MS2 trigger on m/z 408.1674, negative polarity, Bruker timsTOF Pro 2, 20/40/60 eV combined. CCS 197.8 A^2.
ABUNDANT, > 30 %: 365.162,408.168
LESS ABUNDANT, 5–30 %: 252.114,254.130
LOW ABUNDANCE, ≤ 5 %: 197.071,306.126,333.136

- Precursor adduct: [M-H]-
- what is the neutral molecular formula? C21H23N5O4
- Connectivity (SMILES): COc1ccccc1-c1ccnc(C2CCN(C(=O)CC3NC(=O)NC3=O)CC2)n1
- Assigned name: (5S)-5-(2-{4-[4-(2-methoxyphenyl)pyrimidin-2-yl]piperidin-1-yl}-2-oxoethyl)imidazolidine-2,4-dione
